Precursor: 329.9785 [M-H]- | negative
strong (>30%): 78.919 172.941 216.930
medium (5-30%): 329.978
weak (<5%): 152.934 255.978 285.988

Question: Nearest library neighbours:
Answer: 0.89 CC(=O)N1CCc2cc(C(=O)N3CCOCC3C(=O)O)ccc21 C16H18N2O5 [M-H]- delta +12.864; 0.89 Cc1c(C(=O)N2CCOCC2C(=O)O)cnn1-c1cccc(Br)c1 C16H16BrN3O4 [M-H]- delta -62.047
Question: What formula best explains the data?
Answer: C12H11BrFNO4
Question: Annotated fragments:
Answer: 172.941 C6H3BrF-; 78.919 Br-
Question: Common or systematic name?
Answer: 4-(4-bromo-3-fluorobenzoyl)morpholine-3-carboxylic acid
Question: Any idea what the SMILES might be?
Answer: O=C(O)C1COCCN1C(=O)c1ccc(Br)c(F)c1
Question: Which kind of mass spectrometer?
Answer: Bruker timsTOF Pro 2
Question: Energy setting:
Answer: 20/40/60 eV combined
Question: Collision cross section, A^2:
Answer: 164.2
